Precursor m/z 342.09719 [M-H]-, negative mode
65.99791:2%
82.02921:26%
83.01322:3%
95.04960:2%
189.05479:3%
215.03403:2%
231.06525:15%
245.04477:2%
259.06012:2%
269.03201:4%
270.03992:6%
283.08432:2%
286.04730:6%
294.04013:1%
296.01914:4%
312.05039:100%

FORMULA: C18H17NO6
PRECURSOR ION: C18H16NO6-
RDBE: 11
NP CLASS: Polyketides > Aromatic polyketides
SMILES: C(C)(N)=C1C(=O)C=C2Oc3c(C(C)=O)c(O)c(C)c(O)c3C2(C)C1=O
NAME: Usenamine A
INSTRUMENT: Orbitrap ID-X
COLLISION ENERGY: 60% (normalized)
